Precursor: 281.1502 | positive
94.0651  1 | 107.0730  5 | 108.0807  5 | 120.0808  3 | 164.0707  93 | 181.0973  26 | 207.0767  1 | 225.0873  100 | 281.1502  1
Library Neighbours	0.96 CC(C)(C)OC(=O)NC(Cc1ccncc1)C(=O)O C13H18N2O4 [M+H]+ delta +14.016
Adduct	[M+H]+
Formula	C14H20N2O4
Smiles	Cc1cc(CC(NC(=O)OC(C)(C)C)C(=O)O)ccn1
Instrument	Orbitrap ID-X
Collision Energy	NCE 30
